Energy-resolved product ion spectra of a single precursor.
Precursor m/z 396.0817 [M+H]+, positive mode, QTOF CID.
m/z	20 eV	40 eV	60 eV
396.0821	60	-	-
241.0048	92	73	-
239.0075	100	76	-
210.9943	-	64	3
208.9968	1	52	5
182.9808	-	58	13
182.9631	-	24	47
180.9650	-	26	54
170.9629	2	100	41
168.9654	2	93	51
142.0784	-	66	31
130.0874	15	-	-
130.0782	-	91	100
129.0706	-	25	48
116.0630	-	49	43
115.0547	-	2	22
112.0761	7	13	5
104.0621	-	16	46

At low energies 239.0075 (C11H12BrO+) dominates the spectrum; 130.0782 (C10H10+) does so at high energies.
Q: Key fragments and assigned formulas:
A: 239.0075 C11H12BrO+; 208.9968 C10H10Br+; 182.9808 C8H8Br+; 180.9650 C8H6Br+; 168.9654 C7H6Br+; 142.0784 C11H10+; 130.0874 C6H12NO2+; 130.0782 C10H10+
Q: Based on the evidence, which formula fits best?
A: C18H22BrNO4
Q: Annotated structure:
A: O=C(O)C1CCN(C(=O)C2(c3ccc(Br)cc3)CCOCC2)CC1
